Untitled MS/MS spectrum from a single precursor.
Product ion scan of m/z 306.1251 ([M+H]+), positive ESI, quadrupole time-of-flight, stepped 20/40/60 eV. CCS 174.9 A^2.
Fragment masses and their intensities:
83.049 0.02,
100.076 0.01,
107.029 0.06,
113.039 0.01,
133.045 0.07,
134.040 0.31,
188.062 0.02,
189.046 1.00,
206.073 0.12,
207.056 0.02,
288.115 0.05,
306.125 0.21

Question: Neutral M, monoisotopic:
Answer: 305.1176
Question: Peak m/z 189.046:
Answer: C10H6FN2O+
Question: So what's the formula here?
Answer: C15H16FN3O3
Question: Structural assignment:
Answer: O=C(NC1CC(O)C(O)C1)c1cc(-c2ccccc2F)n[nH]1
Question: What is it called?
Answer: N-[(1R,3R,4S)-3,4-dihydroxycyclopentyl]-3-(2-fluorophenyl)-1H-pyrazole-5-carboxamide
